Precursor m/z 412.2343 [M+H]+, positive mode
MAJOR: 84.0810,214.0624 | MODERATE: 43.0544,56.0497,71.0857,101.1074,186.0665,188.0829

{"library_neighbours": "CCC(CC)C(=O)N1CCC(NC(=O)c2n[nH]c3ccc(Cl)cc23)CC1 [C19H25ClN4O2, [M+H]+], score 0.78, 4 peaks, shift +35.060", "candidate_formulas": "C22H29N5O3 (0.0 ppm), C15H35ClN7O2P (-2.0 ppm), C20H34N3O4P (-4.1 ppm); 28 CHNOPSFCl formulas within 5 ppm", "formula": "C22H29N5O3", "fragments": "101.1074 C5H13N2+; 84.0810 C5H10N+; 71.0857 C5H11+; 56.0497 C3H6N+; 43.0544 C3H7+", "smiles": "CCC(CC)C(=O)N1CCC(NC(=O)Nc2ccc(Oc3cccnc3)nc2)CC1", "instrument": "Orbitrap ID-X", "collision_energy": "60% (normalized)"}
